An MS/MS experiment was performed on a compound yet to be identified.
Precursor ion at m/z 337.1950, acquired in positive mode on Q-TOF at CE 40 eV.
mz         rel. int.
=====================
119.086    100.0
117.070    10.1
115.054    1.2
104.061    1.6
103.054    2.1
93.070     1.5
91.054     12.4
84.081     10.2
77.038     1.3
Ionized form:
[M+H]+
Which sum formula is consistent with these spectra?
C18H28N2O2S
Putative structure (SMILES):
C1CS(=O)(=O)CCN1C1CCN(C(C)c2ccccc2C)CC1
